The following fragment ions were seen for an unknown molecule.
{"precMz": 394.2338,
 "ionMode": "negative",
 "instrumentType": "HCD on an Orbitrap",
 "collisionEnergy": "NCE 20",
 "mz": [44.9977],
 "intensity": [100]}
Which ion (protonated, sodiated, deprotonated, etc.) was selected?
[M+HCOO]-
Neutral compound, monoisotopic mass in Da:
349.2365
Formula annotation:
C19H31N3O3
Index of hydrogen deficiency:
6
Inferred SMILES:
CC(C)(CNC(=O)NC1CCN(C(=O)C2CC2)CC1)C1=CCOCC1
